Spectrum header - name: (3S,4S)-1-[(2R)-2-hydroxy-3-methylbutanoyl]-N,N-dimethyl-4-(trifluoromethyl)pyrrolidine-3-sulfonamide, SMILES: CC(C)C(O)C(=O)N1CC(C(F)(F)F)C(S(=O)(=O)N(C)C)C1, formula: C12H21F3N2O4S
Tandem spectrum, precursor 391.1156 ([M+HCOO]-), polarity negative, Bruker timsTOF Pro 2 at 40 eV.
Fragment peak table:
intense: 108.012 [C2H6NO2S-]. moderate: 124.021	128.074 [C6H10NO2-].
CCS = 176.6
